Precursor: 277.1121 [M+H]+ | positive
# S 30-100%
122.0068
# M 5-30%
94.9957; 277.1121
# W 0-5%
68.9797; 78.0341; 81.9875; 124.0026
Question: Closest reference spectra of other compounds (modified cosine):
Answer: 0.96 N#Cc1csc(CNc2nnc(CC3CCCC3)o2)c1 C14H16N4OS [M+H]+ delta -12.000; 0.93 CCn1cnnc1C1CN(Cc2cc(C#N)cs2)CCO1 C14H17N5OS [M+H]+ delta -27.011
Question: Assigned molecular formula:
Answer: C13H16N4OS
Question: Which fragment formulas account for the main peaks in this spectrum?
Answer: 122.0068 C6H4NS+; 94.9957 C5H3S+
Question: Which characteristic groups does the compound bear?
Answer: nitrile; thiophene
Question: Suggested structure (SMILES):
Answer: c1(C#N)csc(CNc2nnc(CC(C)(C)C)o2)c1
Question: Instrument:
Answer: Bruker timsTOF Pro 2
Question: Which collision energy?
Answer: 20/40/60 eV combined
Question: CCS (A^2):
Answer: 172.1
